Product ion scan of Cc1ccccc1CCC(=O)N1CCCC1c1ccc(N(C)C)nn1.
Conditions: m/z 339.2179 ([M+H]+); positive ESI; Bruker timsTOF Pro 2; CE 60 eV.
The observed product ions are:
**major (over 30%)** 106.066 [C7H8N+] 118.054 [C7H6N2+] 131.062 [C8H7N2+] 132.069 [C8H8N2+] 132.081 [C9H10N+] 133.076 [C8H9N2+] 146.072 [C8H8N3+] 160.087 [C9H10N3+] 161.095 [C11H13O+] 164.119 [C9H14N3+] 174.103 [C10H12N3+] 176.120 [C10H14N3+]
